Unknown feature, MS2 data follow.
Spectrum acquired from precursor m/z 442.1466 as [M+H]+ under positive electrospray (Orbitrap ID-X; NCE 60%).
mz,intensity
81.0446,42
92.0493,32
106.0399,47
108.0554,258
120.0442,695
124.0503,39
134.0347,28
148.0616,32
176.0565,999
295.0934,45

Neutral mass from [M+H]+: 442.1466 - 1.0073 = 441.1393 Da.
Of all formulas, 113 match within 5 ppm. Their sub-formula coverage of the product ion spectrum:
C14H26Cl2FN9S +0.1 ppm, 100%
C19H19N7O6 -0.8 ppm, 100%
C15H23F3N5O5P +1.0 ppm, 100%
C25H17F2N5O -1.8 ppm, 100%
Tied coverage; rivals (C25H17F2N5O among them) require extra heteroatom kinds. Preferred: C19H19N7O6, -0.8 ppm, RDBE 14.
Main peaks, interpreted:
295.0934 C14H11N6O2+, loss of C5H9NO4
176.0565 C7H6N5O+, loss of C12H14N2O5
148.0616 C6H6N5+, loss of C13H14N2O6
120.0442 C7H6NO+, loss of C12H14N6O5
92.0493 C6H6N+, loss of C13H14N6O6
Substructures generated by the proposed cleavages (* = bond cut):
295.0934 *C(=O)c1ccc(NCc2cnc3[nH]c(N)nc(=O)c3n2)cc1
176.0565 *Cc1cnc2[nH]c(N)nc(=O)c2n1
92.0493 *Nc1ccc(*)cc1
Anyone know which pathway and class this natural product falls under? Alkaloids > Pseudoalkaloids > pteridine alkaloids
Annotated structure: 2-((4-((2-Amino-4-Oxo-1H-Pteridin-6-Yl)Methylamino)Benzoyl)Amino)Pentanedioic Acid (C19H19N7O6), Nc1nc(=O)c2nc(CNc3ccc(C(=O)NC(CCC(=O)O)C(=O)O)cc3)cnc2[nH]1
